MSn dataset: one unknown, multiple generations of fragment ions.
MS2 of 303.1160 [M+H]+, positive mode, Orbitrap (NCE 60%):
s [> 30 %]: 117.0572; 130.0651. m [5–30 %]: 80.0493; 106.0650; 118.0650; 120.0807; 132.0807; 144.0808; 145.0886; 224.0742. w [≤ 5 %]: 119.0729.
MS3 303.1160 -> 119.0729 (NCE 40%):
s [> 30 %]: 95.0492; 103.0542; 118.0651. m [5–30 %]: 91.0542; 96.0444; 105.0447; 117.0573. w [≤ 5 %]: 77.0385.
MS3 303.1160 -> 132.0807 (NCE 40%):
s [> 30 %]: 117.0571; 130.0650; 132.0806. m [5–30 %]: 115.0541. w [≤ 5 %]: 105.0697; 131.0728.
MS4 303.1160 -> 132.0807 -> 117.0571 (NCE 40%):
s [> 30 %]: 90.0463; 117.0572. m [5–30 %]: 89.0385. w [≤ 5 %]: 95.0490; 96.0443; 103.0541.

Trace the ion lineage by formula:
C16H19N2O2S+ -(C8H10NO2S)-> C8H9N+
C16H19N2O2S+ -(C7H9NO2S)-> C9H10N+ -(CH3)-> C8H7N+
1. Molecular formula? C16H18N2O2S
2. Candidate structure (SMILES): CS(=O)(=O)c1ccccc1N1CCCC1c1cccnc1
